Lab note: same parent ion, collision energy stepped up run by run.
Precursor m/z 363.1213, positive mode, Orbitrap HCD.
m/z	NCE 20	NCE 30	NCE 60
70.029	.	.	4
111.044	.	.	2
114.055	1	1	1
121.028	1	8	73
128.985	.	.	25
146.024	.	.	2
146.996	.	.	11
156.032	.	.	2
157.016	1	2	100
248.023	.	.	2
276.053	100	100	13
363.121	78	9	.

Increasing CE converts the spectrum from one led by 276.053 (C13H11ClN3O2+) to one led by 157.016 (C6H6ClN2O+).
- Which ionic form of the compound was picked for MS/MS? [M+H]+
- Main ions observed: 276.053 C13H11ClN3O2+; 157.016 C6H6ClN2O+; 128.985 C4H2ClN2O+
- Which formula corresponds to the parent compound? C17H19ClN4O3
- What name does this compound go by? 4-chloro-1-ethyl-N-[4-(morpholin-4-ylcarbonyl)phenyl]-1H-pyrazole-5-carboxamide
- Any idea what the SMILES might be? CCn1ncc(Cl)c1C(=O)Nc1ccc(C(=O)N2CCOCC2)cc1
